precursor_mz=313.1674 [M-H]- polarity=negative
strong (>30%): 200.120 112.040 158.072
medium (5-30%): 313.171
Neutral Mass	314.1743
Formula	C17H22N4O2
Precursor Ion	C17H21N4O2-
Rdbe	9
Smiles	CC(C)n1nc(-c2ccccc2)cc1NC(=O)NC1(CO)CC1
Name	3-[1-(hydroxymethyl)cyclopropyl]-1-[3-phenyl-1-(propan-2-yl)-1H-pyrazol-5-yl]urea
Instrument	Bruker timsTOF Pro 2
Collision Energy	20 eV
Ccs	195.8
